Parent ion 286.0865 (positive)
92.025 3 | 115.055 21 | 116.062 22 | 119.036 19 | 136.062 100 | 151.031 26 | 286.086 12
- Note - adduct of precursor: [M+H]+
- Formula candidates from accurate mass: C14H12ClN5 (+3.9 ppm), C9H12FN7OS (-5.6 ppm), C11H16ClN5S (-8.0 ppm), C17H10F3N (+9.4 ppm); 36 CHNOPSFCl formulas within 10 ppm
- Deduce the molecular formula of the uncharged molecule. C14H12ClN5
- Annotate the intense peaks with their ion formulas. 151.031 C9H8Cl+, 136.062 C5H6N5+, 116.062 C9H8+
- Name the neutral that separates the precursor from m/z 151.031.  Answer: C5H5N5
- Diagnostic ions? 136.062 = protonated adenine
- SMILES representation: Clc1cccc2c1CCC2Nc1ncnc2nc[nH]c12
- Title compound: N-(4-chloro-2,3-dihydro-1H-inden-1-yl)-7H-purin-6-amine
- Instrument: Bruker timsTOF Pro 2
- Collision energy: 20/40/60 eV combined
